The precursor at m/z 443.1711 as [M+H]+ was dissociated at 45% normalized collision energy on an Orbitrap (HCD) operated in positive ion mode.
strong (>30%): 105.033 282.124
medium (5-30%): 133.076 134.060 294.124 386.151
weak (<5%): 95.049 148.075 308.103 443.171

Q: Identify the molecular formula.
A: C25H22N4O4
Q: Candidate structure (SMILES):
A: COc1ccc(-n2c(C)nc3ccc(NC(=O)CNC(=O)c4ccccc4)cc3c2=O)cc1
